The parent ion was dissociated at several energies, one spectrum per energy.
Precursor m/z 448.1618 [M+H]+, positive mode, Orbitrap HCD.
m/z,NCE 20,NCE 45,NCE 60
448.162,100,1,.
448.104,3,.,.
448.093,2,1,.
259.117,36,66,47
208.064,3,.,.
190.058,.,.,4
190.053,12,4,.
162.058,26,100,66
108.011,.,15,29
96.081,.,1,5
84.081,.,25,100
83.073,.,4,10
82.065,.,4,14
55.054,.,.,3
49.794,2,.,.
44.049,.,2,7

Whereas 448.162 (C18H25F3N5O3S+) is the most intense fragment under gentle conditions, 84.081 (C5H10N+) prevails under harsh ones.
What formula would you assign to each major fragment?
259.117 C11H14F3N4+, 190.053 C7H12NO3S+, 162.058 C6H12NO2S+, 108.011 C2H6NO2S+, 84.081 C5H10N+, 83.073 C5H9N+, 82.065 C5H8N+
What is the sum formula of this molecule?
C18H24F3N5O3S
Any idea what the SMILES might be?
C1C2CN(C(=O)C3CCN(S(C)(=O)=O)CC3)CC2CN1c1nccc(C(F)(F)F)n1
